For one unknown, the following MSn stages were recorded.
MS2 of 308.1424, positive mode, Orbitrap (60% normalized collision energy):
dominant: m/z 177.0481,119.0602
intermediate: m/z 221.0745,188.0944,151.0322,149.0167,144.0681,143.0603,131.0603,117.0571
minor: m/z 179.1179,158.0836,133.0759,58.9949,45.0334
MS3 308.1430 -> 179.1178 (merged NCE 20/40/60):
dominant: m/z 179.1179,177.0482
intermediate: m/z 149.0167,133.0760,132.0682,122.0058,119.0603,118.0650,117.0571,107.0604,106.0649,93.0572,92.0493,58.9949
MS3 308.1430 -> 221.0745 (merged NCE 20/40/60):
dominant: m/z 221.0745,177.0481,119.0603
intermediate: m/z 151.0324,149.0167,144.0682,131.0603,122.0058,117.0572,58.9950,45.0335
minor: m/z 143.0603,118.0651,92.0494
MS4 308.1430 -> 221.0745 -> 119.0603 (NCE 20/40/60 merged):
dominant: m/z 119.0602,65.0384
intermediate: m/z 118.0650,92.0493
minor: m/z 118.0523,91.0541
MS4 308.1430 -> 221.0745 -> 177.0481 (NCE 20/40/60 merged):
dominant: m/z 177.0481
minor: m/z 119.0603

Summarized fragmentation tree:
C15H22N3O2S+ -(C5H7NOS)-> C10H15N2O+
C15H22N3O2S+ -(C4H9NO)-> C11H13N2OS+ -(C4H6OS)-> C7H7N2+
C15H22N3O2S+ -(C4H9NO)-> C11H13N2OS+ -(C2H4O)-> C9H9N2S+
{"adduct": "[M+H]+", "formula": "C15H21N3O2S", "smiles": "CCCC(=O)NC(=S)Nc1ccccc1N1CCOCC1"}
